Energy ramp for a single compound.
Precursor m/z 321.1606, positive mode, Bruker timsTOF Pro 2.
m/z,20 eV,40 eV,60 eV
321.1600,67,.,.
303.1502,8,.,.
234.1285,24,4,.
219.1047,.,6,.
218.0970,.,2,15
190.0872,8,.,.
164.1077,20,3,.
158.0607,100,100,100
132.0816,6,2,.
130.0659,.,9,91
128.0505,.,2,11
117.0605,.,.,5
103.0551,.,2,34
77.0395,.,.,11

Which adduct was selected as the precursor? [M+H]+
Composition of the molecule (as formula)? C20H20N2O2
Structure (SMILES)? Cc1[nH]c2ccccc2c1C(=O)N1CCOC(c2ccccc2)C1
